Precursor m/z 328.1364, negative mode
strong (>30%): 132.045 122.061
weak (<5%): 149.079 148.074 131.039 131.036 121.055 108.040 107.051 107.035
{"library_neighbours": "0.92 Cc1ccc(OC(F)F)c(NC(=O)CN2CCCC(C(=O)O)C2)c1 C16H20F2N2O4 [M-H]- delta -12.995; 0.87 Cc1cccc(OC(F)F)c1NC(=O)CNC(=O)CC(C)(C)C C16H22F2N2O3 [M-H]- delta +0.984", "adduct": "[M-H]-", "formula": "C16H21F2NO4", "smiles": "c1(OC(F)F)cccc(C)c1NC(=O)C(C)OCC1CCCO1", "instrument": "Bruker timsTOF Pro 2", "collision_energy": "60 eV", "ccs": "171.7"}
